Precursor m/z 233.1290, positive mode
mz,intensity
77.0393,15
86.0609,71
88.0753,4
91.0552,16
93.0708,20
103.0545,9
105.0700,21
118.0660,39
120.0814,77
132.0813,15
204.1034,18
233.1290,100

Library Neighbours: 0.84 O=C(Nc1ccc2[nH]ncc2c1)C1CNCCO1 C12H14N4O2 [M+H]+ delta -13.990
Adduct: [M+H-CH3OH]+
Formula: C14H20N2O3
Fragments: 120.0814 C8H10N+, 118.0660 C8H8N+, 86.0609 C4H8NO+
Name: N-{[2-(methoxymethyl)phenyl]methyl}morpholine-2-carboxamide
Smiles: COCc1ccccc1CNC(=O)C1CNCCO1
Instrument: Bruker timsTOF Pro 2
Collision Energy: stepped 20/40/60 eV
Ccs: 151.2
